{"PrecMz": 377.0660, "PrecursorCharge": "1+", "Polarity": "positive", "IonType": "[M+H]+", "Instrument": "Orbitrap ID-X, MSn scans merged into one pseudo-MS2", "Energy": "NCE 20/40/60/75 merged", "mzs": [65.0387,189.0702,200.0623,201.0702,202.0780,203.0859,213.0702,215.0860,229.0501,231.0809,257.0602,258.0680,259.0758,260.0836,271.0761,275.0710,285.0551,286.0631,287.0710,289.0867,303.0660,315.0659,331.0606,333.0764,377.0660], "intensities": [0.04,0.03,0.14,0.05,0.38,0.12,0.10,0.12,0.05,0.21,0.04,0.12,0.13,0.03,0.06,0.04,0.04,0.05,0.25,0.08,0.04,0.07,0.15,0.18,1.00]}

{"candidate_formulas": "C21H12O7 (+1.1 ppm), C11H14Cl2F4N6 (-1.6 ppm), C12H9ClF4N8 (+3.3 ppm), C14H15ClF2N4O2S (+4.0 ppm); 87 CHNOPSFCl formulas within 5 ppm", "formula": "C21H12O7", "fragments": "333.0764 C20H13O5+, 331.0606 C20H11O5+, 287.0710 C19H11O3+, 259.0758 C18H11O2+, 258.0680 C18H10O2+", "class": "Benzopyrans / 1-benzopyrans", "name": "5-Carboxyfluorescein", "smiles": "O=C(O)c1ccc2c(c1)C(=O)OC21c2ccc(O)cc2Oc2cc(O)ccc21"}
